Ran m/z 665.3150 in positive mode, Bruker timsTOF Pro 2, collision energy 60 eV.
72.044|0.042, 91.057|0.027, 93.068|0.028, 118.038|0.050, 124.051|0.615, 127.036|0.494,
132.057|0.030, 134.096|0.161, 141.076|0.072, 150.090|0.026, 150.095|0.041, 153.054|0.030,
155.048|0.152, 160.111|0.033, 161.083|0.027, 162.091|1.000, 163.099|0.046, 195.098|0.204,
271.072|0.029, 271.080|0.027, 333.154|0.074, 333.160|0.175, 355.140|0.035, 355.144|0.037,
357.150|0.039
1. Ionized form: [2M+H]+
2. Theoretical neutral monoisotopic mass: 332.1525
3. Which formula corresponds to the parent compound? C21H20N2O2
4. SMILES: c1ccc(C(=O)NCc2ccc(C(=O)N(C)C)cc2)c2ccccc12
